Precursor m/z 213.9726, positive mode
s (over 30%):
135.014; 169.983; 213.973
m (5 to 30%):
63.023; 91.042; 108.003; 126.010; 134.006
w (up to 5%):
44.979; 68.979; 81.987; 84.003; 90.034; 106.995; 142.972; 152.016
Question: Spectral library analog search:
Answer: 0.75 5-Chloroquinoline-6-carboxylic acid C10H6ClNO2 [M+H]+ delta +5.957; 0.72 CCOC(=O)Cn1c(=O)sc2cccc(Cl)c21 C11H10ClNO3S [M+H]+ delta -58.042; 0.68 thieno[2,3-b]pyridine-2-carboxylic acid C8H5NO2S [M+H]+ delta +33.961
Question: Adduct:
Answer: [M+H]+
Question: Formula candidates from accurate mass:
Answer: C8H4ClNO2S (+0.9 ppm), C7H4NO3PS (+1.8 ppm), C5H5ClFNO3S (-4.4 ppm)
Question: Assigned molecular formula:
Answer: C8H4ClNO2S
Question: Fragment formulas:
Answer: 169.983 C7H5ClNS+, 135.014 C7H5NS+, 134.006 C7H4NS+
Question: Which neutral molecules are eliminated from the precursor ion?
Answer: CO2 (carbon dioxide) to 169.983
Question: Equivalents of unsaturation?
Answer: 7
Question: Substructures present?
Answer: carboxylic acid; pyridine; thiophene; aryl chloride
Question: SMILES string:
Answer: O=C(O)c1sc2ncccc2c1Cl
Question: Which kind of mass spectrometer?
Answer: Orbitrap ID-X, MSn scans merged into one pseudo-MS2
Question: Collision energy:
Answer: stepped or merged NCE 20/40/45/60
